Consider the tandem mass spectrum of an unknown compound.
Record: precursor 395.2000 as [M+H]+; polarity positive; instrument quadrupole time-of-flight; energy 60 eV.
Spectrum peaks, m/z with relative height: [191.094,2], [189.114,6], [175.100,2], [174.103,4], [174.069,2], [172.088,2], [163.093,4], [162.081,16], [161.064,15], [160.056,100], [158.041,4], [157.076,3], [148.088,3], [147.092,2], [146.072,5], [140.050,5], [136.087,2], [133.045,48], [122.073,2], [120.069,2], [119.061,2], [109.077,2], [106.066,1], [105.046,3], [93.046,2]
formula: C21H23FN6O
smiles: c1ccc(F)c2ncc(CNC3CCN(c4nc(C(N)=O)nc(C)c4C)C3)cc12
name: 4-[(3R)-3-{[(8-fluoroquinolin-3-yl)methyl]amino}pyrrolidin-1-yl]-5,6-dimethylpyrimidine-2-carboxamide
